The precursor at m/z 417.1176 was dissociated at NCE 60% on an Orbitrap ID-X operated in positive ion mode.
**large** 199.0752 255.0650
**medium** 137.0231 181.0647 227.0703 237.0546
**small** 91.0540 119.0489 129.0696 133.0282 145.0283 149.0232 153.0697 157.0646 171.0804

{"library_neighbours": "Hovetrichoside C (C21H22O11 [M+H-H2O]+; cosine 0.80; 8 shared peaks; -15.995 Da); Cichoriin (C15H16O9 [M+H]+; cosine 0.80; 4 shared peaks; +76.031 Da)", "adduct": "[M+H]+", "formula": "C21H20O9", "np_class": "Shikimates and Phenylpropanoids; Isoflavonoids; Isoflavones", "smiles": "O=c1c(-c2ccc(O)cc2)coc2cc(OC3OC(CO)C(O)C(O)C3O)ccc12", "name": "Daidzin"}
